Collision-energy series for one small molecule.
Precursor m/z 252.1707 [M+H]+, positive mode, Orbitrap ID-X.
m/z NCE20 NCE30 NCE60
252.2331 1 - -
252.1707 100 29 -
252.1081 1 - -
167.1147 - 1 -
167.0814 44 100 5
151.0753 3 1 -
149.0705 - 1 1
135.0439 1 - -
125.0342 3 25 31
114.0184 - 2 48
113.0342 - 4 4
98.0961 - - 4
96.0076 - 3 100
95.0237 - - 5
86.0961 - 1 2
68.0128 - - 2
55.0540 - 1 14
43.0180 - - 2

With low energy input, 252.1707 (C13H22N3O2+) is the prominent product ion; with high energy input, 96.0076 (C4H2NO2+) is.
Q: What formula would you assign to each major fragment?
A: 167.0814 C8H11N2O2+; 125.0342 C5H5N2O2+; 96.0076 C4H2NO2+; 55.0540 C4H7+
Q: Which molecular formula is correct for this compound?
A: C13H21N3O2
Q: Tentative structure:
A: CC(CNC(=O)c1cocn1)CN1CCCCC1
